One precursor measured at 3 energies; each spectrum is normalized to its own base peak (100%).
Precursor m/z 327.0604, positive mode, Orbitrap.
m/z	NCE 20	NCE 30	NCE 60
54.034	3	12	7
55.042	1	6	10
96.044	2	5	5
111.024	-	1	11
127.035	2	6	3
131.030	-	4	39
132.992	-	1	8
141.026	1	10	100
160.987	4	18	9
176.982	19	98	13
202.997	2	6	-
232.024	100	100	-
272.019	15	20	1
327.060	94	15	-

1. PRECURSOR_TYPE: [M+H]+
2. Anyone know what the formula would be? C14H12F2N2O3S
3. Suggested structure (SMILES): O=S(=O)(c1cc(F)cc(F)c1)N1CC(Oc2ccncc2)C1
